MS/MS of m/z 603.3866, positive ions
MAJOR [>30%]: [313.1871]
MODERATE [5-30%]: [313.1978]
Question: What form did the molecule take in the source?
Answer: [2M+Na]+
Question: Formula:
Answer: C17H26N2O2
Question: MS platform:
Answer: Bruker timsTOF Pro 2
Question: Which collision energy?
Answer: stepped 20/40/60 eV
